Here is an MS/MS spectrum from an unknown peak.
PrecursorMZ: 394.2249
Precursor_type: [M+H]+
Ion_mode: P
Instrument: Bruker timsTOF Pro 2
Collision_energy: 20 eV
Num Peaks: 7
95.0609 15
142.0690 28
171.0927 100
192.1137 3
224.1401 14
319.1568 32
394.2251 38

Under [M+H]+, neutral M equals 394.2249 - 1.0073 = 393.2176 Da.
46 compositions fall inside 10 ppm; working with C22H27N5O2 (+2.9 ppm; RDBE 12).
Proposed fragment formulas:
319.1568 C19H19N4O+, loss of C3H9NO
224.1401 C11H18N3O2+, loss of C11H10N2
192.1137 C10H14N3O+, loss of C12H14N2O
171.0927 C11H11N2+, loss of C11H17N3O2
95.0609 C5H7N2+, loss of C17H21N3O2
Likely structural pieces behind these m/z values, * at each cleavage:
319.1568 *C(=O)CC(CNCc1ccc2ncccc2c1)C(*)c1cnn(C)c1
224.1401 *C1CC(=O)N(CCOC)C1c1cnn(C)c1
171.0927 *CNCc1ccc2ncccc2c1
95.0609 *C(*)c1cnn(C)c1
Match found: C22H27N5O2 / COCCN1C(=O)CC(CNCc2ccc3ncccc3c2)C1c1cnn(C)c1
